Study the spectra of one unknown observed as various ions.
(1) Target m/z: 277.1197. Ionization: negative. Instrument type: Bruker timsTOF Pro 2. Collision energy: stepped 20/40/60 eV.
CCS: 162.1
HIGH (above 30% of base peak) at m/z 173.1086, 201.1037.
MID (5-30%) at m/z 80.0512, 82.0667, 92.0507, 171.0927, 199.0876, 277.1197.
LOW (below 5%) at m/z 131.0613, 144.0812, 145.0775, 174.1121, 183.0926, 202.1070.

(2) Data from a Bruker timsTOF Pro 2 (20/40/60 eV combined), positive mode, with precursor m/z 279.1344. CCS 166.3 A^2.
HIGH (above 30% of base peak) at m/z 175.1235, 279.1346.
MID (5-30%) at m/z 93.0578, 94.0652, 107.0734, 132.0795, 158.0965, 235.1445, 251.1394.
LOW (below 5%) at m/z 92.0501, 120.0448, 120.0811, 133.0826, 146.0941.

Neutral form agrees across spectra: 278.1270 from 277.1197 as [M-H]-; 278.1271 from 279.1344 as [M+H]+.
Write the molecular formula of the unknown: C14H18N2O4
Assigned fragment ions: from the [M-H]- precursor, 201.1037 C12H13N2O-, 173.1086 C11H13N2-, 92.0507 C6H6N-, 82.0667 C5H8N-, 80.0512 C5H6N-
Propose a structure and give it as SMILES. COCC1(C(=O)O)CCCN1C(=O)c1ccnc(C)c1
Which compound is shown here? 2-(methoxymethyl)-1-(2-methylpyridine-4-carbonyl)pyrrolidine-2-carboxylic acid
